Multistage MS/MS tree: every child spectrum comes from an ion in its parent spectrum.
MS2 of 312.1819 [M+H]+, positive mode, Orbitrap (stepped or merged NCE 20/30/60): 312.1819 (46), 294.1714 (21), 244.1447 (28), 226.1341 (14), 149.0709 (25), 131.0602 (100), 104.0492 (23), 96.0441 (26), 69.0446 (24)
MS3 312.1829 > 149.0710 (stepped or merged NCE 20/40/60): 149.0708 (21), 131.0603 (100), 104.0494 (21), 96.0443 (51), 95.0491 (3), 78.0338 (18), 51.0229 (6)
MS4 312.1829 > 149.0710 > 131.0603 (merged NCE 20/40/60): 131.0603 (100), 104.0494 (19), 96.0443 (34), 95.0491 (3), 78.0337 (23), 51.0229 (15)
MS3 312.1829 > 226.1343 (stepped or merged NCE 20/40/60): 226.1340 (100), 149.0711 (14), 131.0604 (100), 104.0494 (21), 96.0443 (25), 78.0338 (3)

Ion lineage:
C17H22N5O+ -(C9H13N3)-> C8H9N2O+ -(H2O)-> C8H7N2+
C17H22N5O+ -(C3H6N2O)-> C14H16N3+
FORMULA: C17H21N5O
SMILES: OC1CC(Cn2cccn2)CC1NCc1cc2ccccn2n1
